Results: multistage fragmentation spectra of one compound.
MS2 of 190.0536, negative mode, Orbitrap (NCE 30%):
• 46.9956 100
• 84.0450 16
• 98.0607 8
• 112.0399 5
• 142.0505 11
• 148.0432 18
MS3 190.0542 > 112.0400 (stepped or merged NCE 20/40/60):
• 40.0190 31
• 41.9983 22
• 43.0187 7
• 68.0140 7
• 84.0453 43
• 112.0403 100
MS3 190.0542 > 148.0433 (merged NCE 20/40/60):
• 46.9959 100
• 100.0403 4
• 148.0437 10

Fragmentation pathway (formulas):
C7H12NO3S- -(C2H6OS)-> C5H6NO2-
C7H12NO3S- -(C2H2O)-> C5H10NO2S-
adduct	[M-H]-
formula	C7H13NO3S
name	N-Acetyl-L-methionine
smiles	CSCCC(NC(C)=O)C(=O)O
